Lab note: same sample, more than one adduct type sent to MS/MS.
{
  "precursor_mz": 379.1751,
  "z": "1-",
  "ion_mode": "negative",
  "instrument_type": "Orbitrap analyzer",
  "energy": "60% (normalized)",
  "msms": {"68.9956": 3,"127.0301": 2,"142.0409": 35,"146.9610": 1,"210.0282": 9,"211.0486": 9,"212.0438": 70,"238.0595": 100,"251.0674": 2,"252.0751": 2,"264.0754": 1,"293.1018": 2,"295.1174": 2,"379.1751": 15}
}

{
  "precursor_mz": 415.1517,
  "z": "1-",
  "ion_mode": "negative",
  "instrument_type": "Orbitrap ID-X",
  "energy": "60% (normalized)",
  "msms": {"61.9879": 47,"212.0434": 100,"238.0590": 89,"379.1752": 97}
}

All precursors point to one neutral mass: 380.1824 from 379.1751 as [M-H]-, 380.1823 from 415.1517 as [M+Cl]-.
FORMULA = C19H23F3N4O
FRAGMENTS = from the [M-H]- precursor, 238.0595 C11H7F3N3-; 212.0438 C9H5F3N3-; 211.0486 C10H6F3N2-; 210.0282 C9H3F3N3-; 142.0409 C8H4N3-
SMILES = FC(F)(F)c1nc(NC2CCN(CC3CCCO3)CC2)c2ccccc2n1
